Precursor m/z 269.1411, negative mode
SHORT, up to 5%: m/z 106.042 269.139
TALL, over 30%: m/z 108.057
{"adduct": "[M-H]-", "neutral_mass": "270.1481", "formula": "C15H18N4O", "precursor_ion": "C15H17N4O-", "fragments": "108.057 C5H6N3-", "groups": "amide, benzene ring", "smiles": "Cc1ccc(C(=O)NCCn2cnnc2C2CC2)cc1", "instrument": "Bruker timsTOF Pro 2", "collision_energy": "20 eV", "ccs": "181.4"}
